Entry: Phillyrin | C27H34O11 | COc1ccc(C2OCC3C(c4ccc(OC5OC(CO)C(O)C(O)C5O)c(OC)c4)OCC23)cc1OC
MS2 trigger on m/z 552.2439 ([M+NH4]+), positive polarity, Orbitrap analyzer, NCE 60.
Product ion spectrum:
strong (>30%): 137.0599 151.0756 174.0680 175.0757 187.0757 189.0913 201.0914
medium (5-30%): 85.0285
